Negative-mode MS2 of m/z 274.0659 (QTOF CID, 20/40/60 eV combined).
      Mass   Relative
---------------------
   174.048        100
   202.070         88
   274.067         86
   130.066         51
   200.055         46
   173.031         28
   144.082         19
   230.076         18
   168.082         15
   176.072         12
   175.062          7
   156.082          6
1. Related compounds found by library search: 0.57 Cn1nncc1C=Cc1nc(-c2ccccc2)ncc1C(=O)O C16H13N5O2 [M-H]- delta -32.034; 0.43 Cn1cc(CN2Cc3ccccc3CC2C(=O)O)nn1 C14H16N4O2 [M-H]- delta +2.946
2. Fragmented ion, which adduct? [M-H]-
3. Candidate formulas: C13H13N3O2S (+1.2 ppm), C6H16ClFN5O2P (+6.4 ppm), C9H19ClFNO3S (-9.6 ppm); 35 CHNOPSFCl formulas within 10 ppm
4. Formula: C13H13N3O2S
5. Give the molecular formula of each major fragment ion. 230.076 C12H12N3S-; 176.072 C10H10NO2-; 156.082 C11H10N-; 144.082 C10H10N-; 130.066 C9H8N-
6. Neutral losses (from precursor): CO2 (carbon dioxide) to 230.076
7. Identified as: 1-[(1,2,3-thiadiazol-5-yl)methyl]-1,2,3,4-tetrahydroquinoline-5-carboxylic acid
8. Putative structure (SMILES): O=C(O)c1cccc2c1CCCN2Cc1cnns1
